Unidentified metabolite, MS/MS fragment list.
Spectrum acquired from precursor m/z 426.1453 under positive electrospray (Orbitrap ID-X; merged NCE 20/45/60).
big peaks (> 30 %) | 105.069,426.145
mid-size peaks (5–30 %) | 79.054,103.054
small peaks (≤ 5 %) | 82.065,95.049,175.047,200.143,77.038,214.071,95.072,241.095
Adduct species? [M+H]+. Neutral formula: C20H22F3N3O2S. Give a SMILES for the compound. O=S(=O)(CCc1ccccc1)N1CCC2CN(c3ccc(C(F)(F)F)cn3)CC21. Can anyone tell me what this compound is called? 2-[1-(2-phenylethanesulfonyl)-octahydropyrrolo[2,3-c]pyrrol-5-yl]-5-(trifluoromethyl)pyridine.
